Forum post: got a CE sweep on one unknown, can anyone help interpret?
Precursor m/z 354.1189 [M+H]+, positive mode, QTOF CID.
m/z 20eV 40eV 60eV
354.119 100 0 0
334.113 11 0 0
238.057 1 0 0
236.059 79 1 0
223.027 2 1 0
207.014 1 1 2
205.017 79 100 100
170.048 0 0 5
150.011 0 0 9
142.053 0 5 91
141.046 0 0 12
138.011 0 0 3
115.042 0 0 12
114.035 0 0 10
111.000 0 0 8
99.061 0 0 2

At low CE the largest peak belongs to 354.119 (C17H19ClF2N3O+); by high CE, 205.017 (C10H6ClN2O+) is largest.
1. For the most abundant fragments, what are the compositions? 334.113 C17H18ClFN3O+, 236.059 C11H11ClN3O+, 205.017 C10H6ClN2O+
2. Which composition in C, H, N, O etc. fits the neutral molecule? C17H18ClF2N3O
3. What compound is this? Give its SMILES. CN(C(=O)c1ccn(-c2ccccc2Cl)n1)C1CCC(F)(F)CC1
